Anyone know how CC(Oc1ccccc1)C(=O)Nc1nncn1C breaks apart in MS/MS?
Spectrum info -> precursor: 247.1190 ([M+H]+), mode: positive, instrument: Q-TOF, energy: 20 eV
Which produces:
Major: [125.082 [C5H9N4+]]
Moderate: [99.067 [C3H7N4+], 154.085, 247.119 [C12H15N4O2+]]
Minor: [98.059, 121.065 [C8H9O+]]
